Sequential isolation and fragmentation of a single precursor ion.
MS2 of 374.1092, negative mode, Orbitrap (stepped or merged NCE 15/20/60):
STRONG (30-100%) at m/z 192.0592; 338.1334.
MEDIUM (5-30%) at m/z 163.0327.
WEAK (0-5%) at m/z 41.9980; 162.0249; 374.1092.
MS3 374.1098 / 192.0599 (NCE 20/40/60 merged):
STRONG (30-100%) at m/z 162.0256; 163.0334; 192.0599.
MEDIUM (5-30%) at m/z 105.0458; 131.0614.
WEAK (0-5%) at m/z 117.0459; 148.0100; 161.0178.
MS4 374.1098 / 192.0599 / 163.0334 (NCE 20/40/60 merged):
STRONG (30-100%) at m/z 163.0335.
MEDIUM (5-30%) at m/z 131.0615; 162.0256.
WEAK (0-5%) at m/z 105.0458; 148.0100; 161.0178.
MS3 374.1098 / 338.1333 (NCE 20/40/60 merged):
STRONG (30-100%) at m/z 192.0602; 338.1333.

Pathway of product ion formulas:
C19H21ClN3OS-, minus C10H11ClO gives C9H10N3S-, minus CH3N gives C8H7N2S-
C19H21ClN3OS-, minus ClH gives C19H20N3OS-
Ion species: [M+Cl]-
Formula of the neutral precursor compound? C19H21N3OS
Putative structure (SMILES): CCC(C(=O)NCCc1ncc(-c2cccs2)[nH]1)c1ccccc1
